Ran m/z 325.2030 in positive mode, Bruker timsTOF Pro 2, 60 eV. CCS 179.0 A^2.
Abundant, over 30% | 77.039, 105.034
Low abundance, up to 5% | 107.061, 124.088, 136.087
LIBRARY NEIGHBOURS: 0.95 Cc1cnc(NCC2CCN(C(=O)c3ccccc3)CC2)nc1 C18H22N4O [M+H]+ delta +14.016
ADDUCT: [M+H]+
FORMULA: C19H24N4O
DIAGNOSTIC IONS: 105.034 = benzoyl, 77.039 = phenyl
GROUPS: amide, benzene ring, piperidine, pyrimidine
SMILES: Cc1cnc(NCC2CCN(C(=O)c3ccccc3)CC2)nc1C
